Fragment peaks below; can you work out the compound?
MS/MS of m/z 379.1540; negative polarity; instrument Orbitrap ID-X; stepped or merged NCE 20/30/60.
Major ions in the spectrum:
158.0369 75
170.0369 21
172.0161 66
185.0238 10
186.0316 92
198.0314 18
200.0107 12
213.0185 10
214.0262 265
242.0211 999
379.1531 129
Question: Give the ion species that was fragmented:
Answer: [M-H]-
Question: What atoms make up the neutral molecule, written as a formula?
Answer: C23H24O5
Question: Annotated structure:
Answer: CC(C)=CCCC(C)=CCOc1ccc2oc3cc(O)cc(O)c3c(=O)c2c1
Question: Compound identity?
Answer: 7-[(2E)-3,7-dimethylocta-2,6-dienoxy]-1,3-dihydroxyxanthen-9-one
